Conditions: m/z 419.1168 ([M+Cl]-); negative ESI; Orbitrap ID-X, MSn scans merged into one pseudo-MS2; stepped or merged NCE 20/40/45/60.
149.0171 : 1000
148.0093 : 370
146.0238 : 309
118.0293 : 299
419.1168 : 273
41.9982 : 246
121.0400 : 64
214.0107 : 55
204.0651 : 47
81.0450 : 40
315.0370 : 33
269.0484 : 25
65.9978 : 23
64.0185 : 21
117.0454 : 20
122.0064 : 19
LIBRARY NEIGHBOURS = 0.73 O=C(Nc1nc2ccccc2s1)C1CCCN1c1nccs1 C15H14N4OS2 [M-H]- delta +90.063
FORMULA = C24H20N2O3
GROUPS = amide; benzene ring
SMILES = CCOc1cccc2cc(C(N)=O)c(=Nc3ccc(-c4ccccc4)cc3)oc12
